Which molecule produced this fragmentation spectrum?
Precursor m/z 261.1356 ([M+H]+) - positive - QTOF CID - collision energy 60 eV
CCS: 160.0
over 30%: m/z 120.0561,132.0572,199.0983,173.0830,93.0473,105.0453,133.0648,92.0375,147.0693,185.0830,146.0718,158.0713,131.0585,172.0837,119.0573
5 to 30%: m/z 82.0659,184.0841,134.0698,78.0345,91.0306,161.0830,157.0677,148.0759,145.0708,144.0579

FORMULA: C13H16N4O2
SMILES: Cc1cc2c(N3CCC(C)(C(=O)O)C3)nccn2n1
